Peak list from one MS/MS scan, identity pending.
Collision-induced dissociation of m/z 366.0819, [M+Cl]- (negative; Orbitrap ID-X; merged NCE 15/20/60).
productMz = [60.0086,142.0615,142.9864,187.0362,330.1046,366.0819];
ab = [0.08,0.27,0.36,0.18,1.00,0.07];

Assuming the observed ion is [M+Cl]-, M is 366.0819 - 34.9694 = 331.1125 Da.
Accurate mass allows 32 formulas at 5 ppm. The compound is C12H21N5O2S2 (-3.5 ppm, 5 rings plus double bonds).
Product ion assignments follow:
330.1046 C12H20N5O2S2-, loss of hydrogen chloride (ClH)
187.0362 C7H11N2S2-, loss of C5H10ClN3O2
142.9864 C5H5NS2-, loss of C7H16ClN4O2
142.0615 C5H8N3O2-, loss of C7H13ClN2S2
Fragment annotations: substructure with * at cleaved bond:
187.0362 *SCc1csc(CN(C)C)n1
142.0615 *CCNC(=C[N+](=O)[O-])NC
Identity: Axid Ar, C12H21N5O2S2, structure CNC(=C[N+](=O)[O-])NCCSCc1csc(CN(C)C)n1.
